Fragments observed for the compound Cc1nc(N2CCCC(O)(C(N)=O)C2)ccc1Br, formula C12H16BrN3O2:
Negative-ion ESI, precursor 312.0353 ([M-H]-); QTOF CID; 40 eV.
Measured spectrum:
peakList <- data.frame(mz = c(78.919, 105.045, 267.014, 267.022, 294.020),
  intensity = c(1000, 24, 50, 27, 56),
  ion = c("Br-", "C6H5N2-", "C11H12BrN2O-", NA, "C12H13BrN3O-"))
CCS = 165.3
